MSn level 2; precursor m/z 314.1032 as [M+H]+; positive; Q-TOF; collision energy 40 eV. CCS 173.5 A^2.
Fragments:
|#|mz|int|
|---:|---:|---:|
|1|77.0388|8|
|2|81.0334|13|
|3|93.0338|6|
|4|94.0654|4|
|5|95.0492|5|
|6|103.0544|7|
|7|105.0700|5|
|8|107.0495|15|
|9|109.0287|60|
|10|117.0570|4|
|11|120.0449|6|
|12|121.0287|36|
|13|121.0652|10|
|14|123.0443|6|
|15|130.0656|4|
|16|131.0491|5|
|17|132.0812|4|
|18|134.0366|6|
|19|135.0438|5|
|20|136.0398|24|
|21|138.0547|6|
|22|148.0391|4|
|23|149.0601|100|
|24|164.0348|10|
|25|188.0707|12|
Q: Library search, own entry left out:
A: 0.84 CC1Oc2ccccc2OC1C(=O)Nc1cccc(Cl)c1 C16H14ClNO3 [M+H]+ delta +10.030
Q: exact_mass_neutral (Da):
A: 313.0950
Q: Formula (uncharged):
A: C17H15NO5
Q: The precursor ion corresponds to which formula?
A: C17H16NO5+
Q: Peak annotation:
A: 188.0707 C11H10NO2+; 149.0601 C9H9O2+; 136.0398 C7H6NO2+; 121.0652 C8H9O+; 121.0287 C7H5O2+; 109.0287 C6H5O2+; 107.0495 C7H7O+; 81.0334 C5H5O+
Q: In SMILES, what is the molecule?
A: CC1Oc2ccccc2OC1C(=O)Nc1cccc(C(=O)O)c1
